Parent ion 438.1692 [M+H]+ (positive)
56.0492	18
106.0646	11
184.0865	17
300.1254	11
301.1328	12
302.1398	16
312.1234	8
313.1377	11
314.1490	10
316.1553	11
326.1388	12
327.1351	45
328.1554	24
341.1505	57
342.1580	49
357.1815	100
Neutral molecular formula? C21H23N7O2S. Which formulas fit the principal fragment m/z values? 357.1815 C21H21N6+; 342.1580 C20H18N6+; 341.1505 C20H17N6+. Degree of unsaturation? 14. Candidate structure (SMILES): c1cc(N(C)c2ccc3c(C)n(C)nc3c2)nc(Nc2ccc(C)c(S(N)(=O)=O)c2)n1. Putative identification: Pazopanib. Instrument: Orbitrap ID-X. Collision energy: NCE 60%.
